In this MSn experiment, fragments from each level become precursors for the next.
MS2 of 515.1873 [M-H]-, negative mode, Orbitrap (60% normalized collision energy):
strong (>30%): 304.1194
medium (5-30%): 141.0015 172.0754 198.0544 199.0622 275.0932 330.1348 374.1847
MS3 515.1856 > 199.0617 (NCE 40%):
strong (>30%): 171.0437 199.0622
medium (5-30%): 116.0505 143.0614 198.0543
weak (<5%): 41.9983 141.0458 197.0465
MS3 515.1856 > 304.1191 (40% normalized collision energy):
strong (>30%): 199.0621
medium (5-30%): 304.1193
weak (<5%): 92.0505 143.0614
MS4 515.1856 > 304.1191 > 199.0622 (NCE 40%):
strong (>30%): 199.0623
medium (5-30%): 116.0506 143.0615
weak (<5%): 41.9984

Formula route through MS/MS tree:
C27H27N6O3S- -(C10H13NO2S)-> C17H14N5O- -(C7H7N)-> C10H7N4O-
FORMULA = C27H28N6O3S
NAME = bpr1j-097
SMILES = CN1CCN(c2ccc(C(=O)Nc3cc(-c4cccc(NS(=O)(=O)c5ccccc5)c4)[nH]n3)cc2)CC1
